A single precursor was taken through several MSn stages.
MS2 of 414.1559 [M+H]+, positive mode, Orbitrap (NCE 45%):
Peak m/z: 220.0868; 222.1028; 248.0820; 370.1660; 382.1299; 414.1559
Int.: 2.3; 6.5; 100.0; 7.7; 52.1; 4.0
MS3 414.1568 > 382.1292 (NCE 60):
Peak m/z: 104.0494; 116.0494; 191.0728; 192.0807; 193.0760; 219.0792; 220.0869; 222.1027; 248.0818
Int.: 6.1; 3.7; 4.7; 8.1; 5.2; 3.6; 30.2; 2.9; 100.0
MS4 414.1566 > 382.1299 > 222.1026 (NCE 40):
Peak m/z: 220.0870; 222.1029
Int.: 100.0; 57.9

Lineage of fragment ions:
C23H20N5O3+ -(CH4O)-> C22H16N5O2+ -(C8H4N2O2)-> C14H12N3+
Formula: C23H19N5O3
Smiles: COC(=O)Nc1ccc(NC(=O)c2cn(-c3ccccc3)nc2-c2cccnc2)cc1
